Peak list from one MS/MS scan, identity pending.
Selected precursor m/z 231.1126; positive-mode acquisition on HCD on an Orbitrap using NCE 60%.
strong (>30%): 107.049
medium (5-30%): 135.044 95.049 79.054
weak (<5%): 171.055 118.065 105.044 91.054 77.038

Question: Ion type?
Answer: [M+H]+
Question: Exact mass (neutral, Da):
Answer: 230.1055
Question: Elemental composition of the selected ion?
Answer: C13H15N2O2+
Question: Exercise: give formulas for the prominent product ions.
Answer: 135.044 C8H7O2+; 107.049 C7H7O+; 95.049 C6H7O+; 79.054 C6H7+; 77.038 C6H5+
Question: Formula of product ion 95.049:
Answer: C6H7O+
Question: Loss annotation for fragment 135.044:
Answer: C5H8N2
Question: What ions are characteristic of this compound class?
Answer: 77.038 = phenyl
Question: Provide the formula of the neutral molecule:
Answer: C13H14N2O2
Question: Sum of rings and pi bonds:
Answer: 8
Question: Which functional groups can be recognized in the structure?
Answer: carboxylic acid, benzene ring, pyrazole
Question: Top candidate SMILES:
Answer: Cc1cc(C)n(Cc2ccc(C(=O)O)cc2)n1
